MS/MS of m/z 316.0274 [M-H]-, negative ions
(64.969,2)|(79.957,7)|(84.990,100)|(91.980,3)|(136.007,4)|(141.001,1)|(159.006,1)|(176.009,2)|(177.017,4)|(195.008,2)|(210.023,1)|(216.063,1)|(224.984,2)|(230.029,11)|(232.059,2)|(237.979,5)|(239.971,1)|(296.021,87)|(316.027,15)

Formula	C10H11F4NO4S
Precursor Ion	C10H10F4NO4S-
Fragments	296.021 C10H9F3NO4S-, 237.979 C7H3F3NO3S-, 230.029 C9H9FNO3S-, 136.007 C3H6NO3S-, 91.980 CH2NO2S-, 84.990 CF3O-, 79.957 O3S-
Smiles	CC(O)CNS(=O)(=O)c1c(F)cccc1OC(F)(F)F
Instrument	Bruker timsTOF Pro 2
Collision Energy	20/40/60 eV combined
Ccs	166.6
